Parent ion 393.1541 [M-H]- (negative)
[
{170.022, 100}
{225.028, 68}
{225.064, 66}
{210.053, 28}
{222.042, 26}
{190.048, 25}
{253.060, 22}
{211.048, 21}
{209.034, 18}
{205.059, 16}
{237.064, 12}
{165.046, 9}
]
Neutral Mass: 394.1617
Formula: C19H21F3N4O2
Fragments: 253.060 C12H8F3N2O-; 237.064 C12H8F3N2-; 225.064 C11H8F3N2-; 222.042 C11H5F3N2-; 211.048 C10H6F3N2-; 210.053 C11H7F3N-; 209.034 C10H4F3N2-; 205.059 C11H7F2N2-
Name: N-{5-ethyl-1-[3-(trifluoromethyl)phenyl]-1H-pyrazol-4-yl}-6-oxa-2-azaspiro[3.4]octane-2-carboxamide
Smiles: FC(F)(F)c1cccc(-n2ncc(NC(=O)N3CC4(CCOC4)C3)c2CC)c1
Instrument: Bruker timsTOF Pro 2
Collision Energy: 60 eV
Ccs: 199.7
